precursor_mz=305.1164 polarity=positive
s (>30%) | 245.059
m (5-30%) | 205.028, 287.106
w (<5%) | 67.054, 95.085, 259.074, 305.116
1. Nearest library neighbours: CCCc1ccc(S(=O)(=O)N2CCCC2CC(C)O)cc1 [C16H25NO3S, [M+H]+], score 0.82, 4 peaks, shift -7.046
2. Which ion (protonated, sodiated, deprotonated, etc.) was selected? [M+H]+
3. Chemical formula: C15H17ClN4O
4. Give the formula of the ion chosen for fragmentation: C15H18ClN4O+
5. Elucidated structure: CC(O)CC1CCCN1c1nc2cc(Cl)ccn2c1C#N
6. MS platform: Orbitrap ID-X
7. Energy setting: NCE 30
